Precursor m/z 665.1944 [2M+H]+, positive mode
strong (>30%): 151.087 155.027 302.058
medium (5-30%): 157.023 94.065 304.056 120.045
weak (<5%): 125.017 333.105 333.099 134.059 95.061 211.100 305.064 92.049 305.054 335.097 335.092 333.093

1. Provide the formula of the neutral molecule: C17H17ClN2O3
2. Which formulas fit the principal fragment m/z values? 302.058 C16H13ClNO3+, 155.027 C8H8ClO+, 151.087 C8H11N2O+, 120.045 C7H6NO+, 94.065 C6H8N+
3. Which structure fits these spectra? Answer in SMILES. CNC(=O)c1cccc(NC(=O)Cc2cc(Cl)ccc2OC)c1
4. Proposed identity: 3-[2-(5-chloro-2-methoxyphenyl)acetamido]-N-methylbenzamide
5. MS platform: Bruker timsTOF Pro 2
6. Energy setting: 60 eV
7. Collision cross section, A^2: 240.1
